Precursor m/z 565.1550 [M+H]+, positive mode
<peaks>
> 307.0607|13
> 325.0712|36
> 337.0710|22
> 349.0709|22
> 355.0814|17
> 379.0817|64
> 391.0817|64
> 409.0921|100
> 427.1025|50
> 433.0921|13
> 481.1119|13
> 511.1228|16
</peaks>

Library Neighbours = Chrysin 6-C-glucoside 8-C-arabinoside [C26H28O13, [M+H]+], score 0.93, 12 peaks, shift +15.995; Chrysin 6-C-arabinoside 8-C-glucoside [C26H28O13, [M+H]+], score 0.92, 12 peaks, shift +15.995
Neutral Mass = 564.1479
Candidate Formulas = C26H28O14 (-0.3 ppm), C22H30ClF5N2O5S (-1.2 ppm), C19H31ClF2N4O9S (+1.6 ppm); 390 CHNOPSFCl formulas within 5 ppm
Formula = C26H28O14
Precursor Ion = C26H29O14+
Fragments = 427.1025 C22H19O9+; 409.0921 C22H17O8+; 391.0817 C22H15O7+; 379.0817 C21H15O7+; 355.0814 C19H15O7+; 349.0709 C20H13O6+; 337.0710 C19H13O6+; 325.0712 C18H13O6+
Class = Flavonoids / Flavonoid glycosides
Smiles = O=c1cc(-c2ccc(O)cc2)oc2c(C3OCC(O)C(O)C3O)c(O)c(C3OC(CO)C(O)C(O)C3O)c(O)c12
Name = Schaftoside
Reported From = Passiflora incarnata, Vitex polygama, Vitex lucens, Viola philippica and others
Instrument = Orbitrap ID-X
Collision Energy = 30% (normalized)
